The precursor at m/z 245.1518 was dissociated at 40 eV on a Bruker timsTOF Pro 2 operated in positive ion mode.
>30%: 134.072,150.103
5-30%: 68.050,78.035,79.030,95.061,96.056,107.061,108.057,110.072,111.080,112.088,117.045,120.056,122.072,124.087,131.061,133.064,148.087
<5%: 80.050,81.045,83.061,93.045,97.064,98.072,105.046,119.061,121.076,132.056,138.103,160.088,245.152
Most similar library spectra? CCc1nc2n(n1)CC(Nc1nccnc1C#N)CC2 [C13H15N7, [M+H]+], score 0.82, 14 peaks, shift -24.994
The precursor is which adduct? [M+H]+
Chemical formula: C12H16N6
Give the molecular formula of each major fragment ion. 150.103 C8H12N3+, 134.072 C7H8N3+, 107.061 C6H7N2+
Candidate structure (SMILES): CCc1nc2n(n1)CC(Nc1cnccn1)CC2
